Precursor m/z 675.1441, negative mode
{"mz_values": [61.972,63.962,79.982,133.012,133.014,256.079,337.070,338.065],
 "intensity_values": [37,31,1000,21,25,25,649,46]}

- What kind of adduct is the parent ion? [2M-H]-
- Which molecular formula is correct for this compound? C15H18N2O3S2
- Looking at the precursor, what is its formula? C30H35N4O6S4-
- Assigned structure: NS(=O)(=O)CC1CCN(C(=O)c2cc3ccccc3s2)CC1
- Instrument: Bruker timsTOF Pro 2
- Energy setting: 60 eV
- CCS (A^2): 255.1
